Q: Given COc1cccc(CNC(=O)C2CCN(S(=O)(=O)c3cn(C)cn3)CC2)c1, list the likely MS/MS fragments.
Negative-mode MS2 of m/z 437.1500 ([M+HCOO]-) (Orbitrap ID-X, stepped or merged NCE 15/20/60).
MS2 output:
strong (>30%): 44.9976
medium (5-30%): 160.0178 391.1446 [C18H23N4O4S-]
weak (<5%): 437.1503
